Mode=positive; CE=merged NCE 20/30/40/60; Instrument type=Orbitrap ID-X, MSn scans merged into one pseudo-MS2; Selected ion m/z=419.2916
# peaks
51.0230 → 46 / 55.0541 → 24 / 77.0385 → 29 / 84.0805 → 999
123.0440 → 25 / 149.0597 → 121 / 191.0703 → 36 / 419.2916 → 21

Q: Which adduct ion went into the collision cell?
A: [M+H]+
Q: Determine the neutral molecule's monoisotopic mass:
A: 418.2832
Q: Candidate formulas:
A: C23H43ClO4 (-1.6 ppm), C24H38N2O4 (+2.8 ppm), C14H36F2N8O4 (+3.7 ppm); 17 CHNOPSFCl formulas within 5 ppm
Q: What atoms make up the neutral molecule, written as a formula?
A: C24H38N2O4
Q: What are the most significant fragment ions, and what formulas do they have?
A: 191.0703 C11H11O3+, 149.0597 C9H9O2+, 84.0805 C5H10N+, 51.0230 C4H3+
Q: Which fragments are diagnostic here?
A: 77.0385 = phenyl
Q: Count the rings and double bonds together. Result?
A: 7
Q: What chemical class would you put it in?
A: Organoheterocyclic compounds > Benzodioxanes > Benzo-1,4-dioxanes
Q: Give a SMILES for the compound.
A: C(CCCCCCC)C(=O)NC(CN1CCCC1)C(O)c1ccc2c(c1)OCCO2
